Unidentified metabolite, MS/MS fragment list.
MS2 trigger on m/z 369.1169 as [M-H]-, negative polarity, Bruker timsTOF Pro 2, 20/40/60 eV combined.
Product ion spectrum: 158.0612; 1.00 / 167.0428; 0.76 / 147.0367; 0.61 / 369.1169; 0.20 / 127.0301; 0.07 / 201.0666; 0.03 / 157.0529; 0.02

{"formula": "C19H16F2N4O2", "smiles": "CC(NC(=O)c1c(C(F)F)nc2ccccn12)c1ccc2c(c1)CC(=O)N2"}
